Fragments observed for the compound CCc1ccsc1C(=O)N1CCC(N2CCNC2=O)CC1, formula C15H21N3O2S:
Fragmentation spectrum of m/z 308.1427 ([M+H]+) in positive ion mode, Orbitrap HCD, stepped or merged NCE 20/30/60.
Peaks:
MAJOR (above 30% of base peak) at m/z 139.0210 [C7H7OS+].
MODERATE (5-30%) at m/z 196.1080 [C9H14N3O2+] 111.0259 [C6H7S+] 97.0103 [C5H5S+] 55.0176 [C3H3O+] 152.1181 [C8H14N3+] 308.1429 [C15H22N3O2S+] 67.0539 [C5H7+].
